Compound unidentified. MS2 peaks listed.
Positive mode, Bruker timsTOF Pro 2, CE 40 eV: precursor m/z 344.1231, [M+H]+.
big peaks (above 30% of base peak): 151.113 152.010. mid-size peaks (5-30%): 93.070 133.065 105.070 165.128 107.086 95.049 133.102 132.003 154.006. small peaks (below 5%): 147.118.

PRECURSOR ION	C15H20F2N3O2S+
FRAGMENTS	165.128 C11H17O+; 152.010 C3H4F2N3S+; 107.086 C8H11+; 95.049 C6H7O+; 93.070 C7H9+
FORMULA	C15H19F2N3O2S
RDBE	7
GROUPS	amide, alcohol
SMILES	O=C(CC12CC3CC(CC(O)(C3)C1)C2)Nc1nnc(C(F)F)s1
NAME	N-[5-(difluoromethyl)-1,3,4-thiadiazol-2-yl]-2-(3-hydroxyadamantan-1-yl)acetamide
